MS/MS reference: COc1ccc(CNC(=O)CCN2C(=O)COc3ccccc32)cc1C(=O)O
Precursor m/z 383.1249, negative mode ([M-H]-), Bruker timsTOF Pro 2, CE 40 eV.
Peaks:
**INTENSE (> 30 %)** 152.071
**MODERATE (5–30 %)** 98.025 114.057
**FAINT (≤ 5 %)** 116.052 315.140
CCS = 192.1
